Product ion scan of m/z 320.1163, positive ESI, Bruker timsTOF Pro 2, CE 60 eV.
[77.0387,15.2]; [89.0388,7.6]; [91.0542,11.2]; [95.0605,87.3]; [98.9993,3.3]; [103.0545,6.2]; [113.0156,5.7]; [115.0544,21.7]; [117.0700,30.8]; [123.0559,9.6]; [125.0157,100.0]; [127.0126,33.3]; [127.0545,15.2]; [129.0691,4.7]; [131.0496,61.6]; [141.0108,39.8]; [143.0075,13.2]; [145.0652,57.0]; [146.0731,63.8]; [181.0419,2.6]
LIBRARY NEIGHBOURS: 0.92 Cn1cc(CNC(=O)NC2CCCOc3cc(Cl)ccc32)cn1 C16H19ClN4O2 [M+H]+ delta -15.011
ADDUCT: [M+H]+
CANDIDATE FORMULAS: C11H15F2N5O4 (-0.6 ppm), C16H18ClN3O2 (+0.8 ppm), C12H16F3N5S (+3.7 ppm), C9H23ClFN5S2 (+7.1 ppm), C17H21NOS2 (+8.0 ppm); 56 CHNOPSFCl formulas within 10 ppm
FORMULA: C16H18ClN3O2
DIAGNOSTIC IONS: 125.0157 = chlorobenzyl, 91.0542 = benzyl/tropylium, 77.0387 = phenyl
RDBE: 9
SMILES: Cc1cc(CC(=O)NC2CCCOc3cc(Cl)ccc32)n[nH]1
